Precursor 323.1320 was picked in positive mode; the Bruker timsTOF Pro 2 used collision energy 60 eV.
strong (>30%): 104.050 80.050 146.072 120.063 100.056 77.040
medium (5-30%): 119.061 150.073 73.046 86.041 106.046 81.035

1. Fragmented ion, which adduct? [M+H]+
2. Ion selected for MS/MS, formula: C15H17F2N4O2+
3. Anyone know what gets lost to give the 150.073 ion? C9H7N3O
4. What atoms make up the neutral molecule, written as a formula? C15H16F2N4O2
5. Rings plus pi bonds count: 9
6. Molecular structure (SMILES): O=C(Cn1cnc(-c2ccccc2)n1)N1CC(F)(F)CC1CO
